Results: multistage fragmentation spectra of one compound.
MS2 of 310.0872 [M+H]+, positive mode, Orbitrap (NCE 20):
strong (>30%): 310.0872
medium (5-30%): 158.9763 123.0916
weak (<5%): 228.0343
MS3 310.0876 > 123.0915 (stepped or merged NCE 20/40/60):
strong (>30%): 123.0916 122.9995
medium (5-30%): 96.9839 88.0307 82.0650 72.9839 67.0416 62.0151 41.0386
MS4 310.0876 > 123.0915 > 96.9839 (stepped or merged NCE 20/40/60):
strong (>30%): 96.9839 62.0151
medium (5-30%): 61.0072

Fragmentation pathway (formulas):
C15H18Cl2N3+ -(C8H7Cl2N)-> C7H11N2+
What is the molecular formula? C15H17Cl2N3
Can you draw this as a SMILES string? n1ccn(CC2CN(Cc3ccc(Cl)cc3Cl)C2)c1C
Common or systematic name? 1-({1-[(2,4-dichlorophenyl)methyl]azetidin-3-yl}methyl)-2-methyl-1H-imidazole
